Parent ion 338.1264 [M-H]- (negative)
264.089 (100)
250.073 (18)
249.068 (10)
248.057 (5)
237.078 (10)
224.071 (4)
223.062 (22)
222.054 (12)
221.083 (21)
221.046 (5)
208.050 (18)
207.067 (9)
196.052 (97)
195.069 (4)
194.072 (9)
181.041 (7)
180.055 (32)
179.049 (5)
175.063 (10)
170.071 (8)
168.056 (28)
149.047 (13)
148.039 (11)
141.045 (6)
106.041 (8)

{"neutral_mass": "339.1331", "formula": "C17H17N5O3", "rdbe": "12", "smiles": "COCC(=O)N1CCc2c(Nc3ncnc4onc(C)c34)cccc21", "instrument": "Bruker timsTOF Pro 2", "collision_energy": "60 eV", "ccs": "182.8"}
